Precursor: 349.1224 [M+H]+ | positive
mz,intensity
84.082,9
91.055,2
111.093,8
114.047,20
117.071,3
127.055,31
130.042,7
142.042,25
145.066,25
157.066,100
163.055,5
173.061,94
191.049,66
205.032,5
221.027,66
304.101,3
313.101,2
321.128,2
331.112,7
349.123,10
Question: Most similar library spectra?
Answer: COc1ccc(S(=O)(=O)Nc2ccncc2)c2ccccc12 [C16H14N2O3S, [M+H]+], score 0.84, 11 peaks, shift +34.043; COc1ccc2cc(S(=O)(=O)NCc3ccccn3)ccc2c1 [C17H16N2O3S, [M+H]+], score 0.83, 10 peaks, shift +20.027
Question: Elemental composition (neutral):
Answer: C17H20N2O4S
Question: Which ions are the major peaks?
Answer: 221.027 C11H9O3S+; 157.066 C11H9O+; 145.066 C10H9O+; 142.042 C10H6O+; 127.055 C10H7+
Question: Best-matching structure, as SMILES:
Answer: COc1ccc(S(=O)(=O)NC2CCCCNC2=O)c2ccccc12
Question: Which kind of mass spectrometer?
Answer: Bruker timsTOF Pro 2
Question: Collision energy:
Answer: stepped 20/40/60 eV
Question: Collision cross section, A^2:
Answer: 179.1
